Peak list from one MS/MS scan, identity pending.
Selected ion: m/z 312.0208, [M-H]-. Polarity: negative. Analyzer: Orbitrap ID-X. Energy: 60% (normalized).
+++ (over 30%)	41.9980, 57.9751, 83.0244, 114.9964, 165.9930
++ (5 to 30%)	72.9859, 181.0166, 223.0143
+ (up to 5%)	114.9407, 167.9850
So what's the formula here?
C12H12ClN3O3S
Structure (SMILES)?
n1nc(C)oc1SCC(=O)Nc1ccc(OC)c(Cl)c1
